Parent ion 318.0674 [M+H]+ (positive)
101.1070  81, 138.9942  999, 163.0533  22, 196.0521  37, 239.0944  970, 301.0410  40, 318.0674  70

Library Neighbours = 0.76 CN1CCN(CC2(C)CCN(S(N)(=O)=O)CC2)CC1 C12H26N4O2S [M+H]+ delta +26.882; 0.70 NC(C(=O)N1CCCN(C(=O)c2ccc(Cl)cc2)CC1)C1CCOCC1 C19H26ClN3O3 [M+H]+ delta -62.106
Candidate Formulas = C12H16ClN3O3S (+0.1 ppm), C11H16N3O4PS (+0.7 ppm), C8H14F3N5OS2 (+3.0 ppm); 34 CHNOPSFCl formulas within 5 ppm
Formula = C12H16ClN3O3S
Smiles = NS(=O)(=O)N1CCCN(C(=O)c2ccc(Cl)cc2)CC1
Instrument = Orbitrap ID-X
Collision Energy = 20% (normalized)
